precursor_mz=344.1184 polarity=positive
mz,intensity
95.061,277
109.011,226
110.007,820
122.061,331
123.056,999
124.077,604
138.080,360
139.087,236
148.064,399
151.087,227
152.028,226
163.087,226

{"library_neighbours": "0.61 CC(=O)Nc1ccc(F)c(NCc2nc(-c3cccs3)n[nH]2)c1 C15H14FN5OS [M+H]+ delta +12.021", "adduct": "[M+H]+", "formula": "C16H17N5O2S", "fragments": "139.087 C7H11N2O+; 124.077 C7H10NO+; 122.061 C7H8NO+", "smiles": "COc1ccc(NC(C)=O)c(NCc2nc(-c3cccs3)n[nH]2)c1", "instrument": "Bruker timsTOF Pro 2", "collision_energy": "60 eV", "ccs": "176.7"}
